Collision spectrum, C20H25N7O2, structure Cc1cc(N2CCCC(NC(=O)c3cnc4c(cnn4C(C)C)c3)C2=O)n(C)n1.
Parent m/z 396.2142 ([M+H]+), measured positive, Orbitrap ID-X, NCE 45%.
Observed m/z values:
peaks = [(164.1181, 100, "C9H14N3+"), (188.0817, 83, "C10H10N3O+"), (146.0347, 34, "C7H4N3O+"), (166.1338, 34, "C9H16N3+"), (151.1103, 24, "C8H13N3+"), (182.1287, 11, "C9H16N3O+"), (193.0718, 10, "C8H9N4O2+"), (124.0869, 5, "C6H10N3+"), (211.0823, 4), (123.0788, 4, "C6H9N3+"), (150.1023, 3, "C8H12N3+"), (241.1449, 2, "C14H17N4+"), (97.0759, 2, "C5H9N2+"), (113.0708, 2, "C5H9N2O+")]
